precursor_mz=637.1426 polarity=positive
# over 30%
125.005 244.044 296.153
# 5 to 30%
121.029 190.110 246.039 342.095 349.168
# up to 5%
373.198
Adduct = [2M+H]+
Formula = C15H14N2O4S
Fragments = 244.044 C13H10NO2S+; 125.005 C6H5OS+
Rdbe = 10
Groups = carboxylic acid, amide, benzene ring, thiophene
Smiles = Cc1csc(C(=O)Nc2ccc(C(=O)NCC(=O)O)cc2)c1
Name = 2-{[4-(4-methylthiophene-2-amido)phenyl]formamido}acetic acid
Instrument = Bruker timsTOF Pro 2
Collision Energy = 60 eV
Ccs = 252.2
